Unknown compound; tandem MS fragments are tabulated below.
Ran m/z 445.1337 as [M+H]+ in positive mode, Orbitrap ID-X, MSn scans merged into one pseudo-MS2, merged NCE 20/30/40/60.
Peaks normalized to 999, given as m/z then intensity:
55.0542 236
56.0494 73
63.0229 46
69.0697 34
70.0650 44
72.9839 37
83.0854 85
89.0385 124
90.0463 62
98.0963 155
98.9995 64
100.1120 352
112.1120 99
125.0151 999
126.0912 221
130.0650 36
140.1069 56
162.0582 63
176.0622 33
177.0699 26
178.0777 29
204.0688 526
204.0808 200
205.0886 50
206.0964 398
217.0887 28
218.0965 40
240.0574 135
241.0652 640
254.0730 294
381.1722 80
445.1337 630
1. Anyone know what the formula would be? C23H25ClN2O3S
2. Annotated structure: c1(S(=O)(=O)CC(=O)N2CCC(C)CC2)cn(Cc2ccccc2Cl)c2ccccc12
